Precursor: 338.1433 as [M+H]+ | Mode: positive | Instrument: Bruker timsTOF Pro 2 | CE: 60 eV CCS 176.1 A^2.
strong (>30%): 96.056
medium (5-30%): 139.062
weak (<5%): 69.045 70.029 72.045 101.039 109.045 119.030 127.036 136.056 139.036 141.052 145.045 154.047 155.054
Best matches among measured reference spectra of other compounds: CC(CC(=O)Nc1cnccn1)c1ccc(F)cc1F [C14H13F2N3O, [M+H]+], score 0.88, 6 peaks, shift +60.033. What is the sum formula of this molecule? C15H17F2N5O2. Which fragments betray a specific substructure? 109.045 = fluorobenzyl. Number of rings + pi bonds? 9. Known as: 2-(3,4-difluorophenyl)-N-[(1-methyl-1H-1,2,4-triazol-5-yl)methyl]morpholine-4-carboxamide. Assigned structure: Cn1ncnc1CNC(=O)N1CCOC(c2ccc(F)c(F)c2)C1.
